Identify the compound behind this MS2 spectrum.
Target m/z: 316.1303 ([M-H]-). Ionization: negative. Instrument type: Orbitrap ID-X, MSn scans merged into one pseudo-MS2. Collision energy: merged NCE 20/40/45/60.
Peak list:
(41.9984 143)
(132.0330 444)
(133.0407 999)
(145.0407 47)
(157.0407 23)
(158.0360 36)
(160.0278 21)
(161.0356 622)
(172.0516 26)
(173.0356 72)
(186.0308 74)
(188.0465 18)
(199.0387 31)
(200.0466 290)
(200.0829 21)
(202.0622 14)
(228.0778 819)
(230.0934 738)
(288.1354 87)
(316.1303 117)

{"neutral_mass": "317.1376", "fragments": "288.1354 C15H18N3O3-, 230.0934 C12H12N3O2-, 228.0778 C12H10N3O2-, 200.0466 C10H6N3O2-, 161.0356 C8H5N2O2-, 133.0407 C7H5N2O-, 132.0330 C7H4N2O-, 41.9984 CNO-", "neutral_losses": "CO (carbon monoxide) to 288.1354", "formula": "C16H19N3O4", "groups": "amide, alcohol, benzene ring, pyrrolidine", "smiles": "CC(C)(O)C1CCCN1C(=O)c1ccc2[nH]c(=O)c(=O)[nH]c2c1"}
